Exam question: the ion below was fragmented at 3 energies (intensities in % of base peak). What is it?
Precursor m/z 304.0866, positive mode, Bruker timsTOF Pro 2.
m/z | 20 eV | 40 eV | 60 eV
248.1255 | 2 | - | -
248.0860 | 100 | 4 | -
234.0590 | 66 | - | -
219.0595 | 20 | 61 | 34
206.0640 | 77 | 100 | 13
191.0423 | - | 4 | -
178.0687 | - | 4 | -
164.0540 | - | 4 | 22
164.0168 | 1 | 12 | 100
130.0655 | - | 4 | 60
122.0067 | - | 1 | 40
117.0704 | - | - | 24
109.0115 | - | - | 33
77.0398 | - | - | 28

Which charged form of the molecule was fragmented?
[M+H-NH3]+
Main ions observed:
234.0590 C12H12NO2S+; 219.0595 C11H11N2OS+; 206.0640 C11H12NOS+; 164.0540 C9H10NS+; 164.0168 C8H6NOS+; 122.0067 C6H4NS+
Give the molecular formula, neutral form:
C13H16N6O2S
Connectivity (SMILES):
c12c(sc(NC(=O)Cn3cnnn3)c1C(N)=O)CC(C)CC2
